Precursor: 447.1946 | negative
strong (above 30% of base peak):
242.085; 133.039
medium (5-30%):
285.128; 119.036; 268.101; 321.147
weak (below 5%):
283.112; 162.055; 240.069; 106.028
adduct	[M-H]-
formula	C24H25FN6O2
smiles	CC(C)Oc1ccc(C(=O)NCCn2ncc3c(NCc4ccc(F)cc4)ncnc32)cc1
instrument	Orbitrap ID-X
collision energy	NCE 60%
